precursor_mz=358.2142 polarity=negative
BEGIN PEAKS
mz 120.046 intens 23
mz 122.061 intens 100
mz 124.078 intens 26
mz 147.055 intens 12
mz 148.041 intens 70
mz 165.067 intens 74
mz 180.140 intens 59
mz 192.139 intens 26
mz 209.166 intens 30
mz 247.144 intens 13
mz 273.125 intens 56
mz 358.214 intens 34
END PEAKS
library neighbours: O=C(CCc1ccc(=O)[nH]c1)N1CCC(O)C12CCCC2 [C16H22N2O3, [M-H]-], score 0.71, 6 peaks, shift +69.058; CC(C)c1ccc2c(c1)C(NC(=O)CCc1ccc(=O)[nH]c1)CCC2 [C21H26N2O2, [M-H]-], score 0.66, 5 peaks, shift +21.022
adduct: [M-H]-
formula: C20H29N3O3
precursor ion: C20H28N3O3-
smiles: O=C(CC1CCN(C(=O)CCc2ccc(=O)[nH]c2)CC1)NC1CCCC1
name: N-cyclopentyl-2-{1-[3-(6-oxo-1,6-dihydropyridin-3-yl)propanoyl]piperidin-4-yl}acetamide
instrument: Bruker timsTOF Pro 2
collision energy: 40 eV
ccs: 183.7
